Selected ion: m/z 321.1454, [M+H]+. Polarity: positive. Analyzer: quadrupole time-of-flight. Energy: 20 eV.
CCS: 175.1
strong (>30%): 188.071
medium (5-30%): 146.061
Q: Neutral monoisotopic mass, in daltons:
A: 320.1372
Q: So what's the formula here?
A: C16H20N2O5
Q: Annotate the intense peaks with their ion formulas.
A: 188.071 C11H10NO2+, 146.061 C9H8NO+
Q: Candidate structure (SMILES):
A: COCCN(CC(=O)O)C(=O)c1ccc2c(c1)CCN2C(C)=O
